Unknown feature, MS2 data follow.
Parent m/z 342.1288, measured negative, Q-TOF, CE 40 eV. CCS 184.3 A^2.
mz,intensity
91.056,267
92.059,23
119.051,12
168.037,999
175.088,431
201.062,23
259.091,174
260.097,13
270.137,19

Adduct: [M-H]-
Composition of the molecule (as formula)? C18H21N3O2S
Which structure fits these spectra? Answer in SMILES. C(Cc1ccccc1)(NC(=O)CNC(=O)NC1CC1)c1cccs1
